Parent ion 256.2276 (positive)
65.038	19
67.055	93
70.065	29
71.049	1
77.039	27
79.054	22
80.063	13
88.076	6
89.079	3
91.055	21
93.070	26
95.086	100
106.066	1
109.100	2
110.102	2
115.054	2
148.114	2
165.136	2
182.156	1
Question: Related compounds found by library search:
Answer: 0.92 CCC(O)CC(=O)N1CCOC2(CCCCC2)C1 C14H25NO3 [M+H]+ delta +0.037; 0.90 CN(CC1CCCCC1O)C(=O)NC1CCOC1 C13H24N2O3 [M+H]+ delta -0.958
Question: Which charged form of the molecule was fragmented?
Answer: [M+H]+
Question: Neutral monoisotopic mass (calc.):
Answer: 255.2198
Question: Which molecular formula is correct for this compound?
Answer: C15H29NO2
Question: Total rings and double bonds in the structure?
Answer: 2
Question: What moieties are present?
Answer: alcohol; secondary amine
Question: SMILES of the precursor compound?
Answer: CC1(C)CC(NC2CCC(CO)CC2)C(C)(C)O1
Question: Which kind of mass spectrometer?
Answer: Bruker timsTOF Pro 2
Question: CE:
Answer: 60 eV
Question: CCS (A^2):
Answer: 165.7
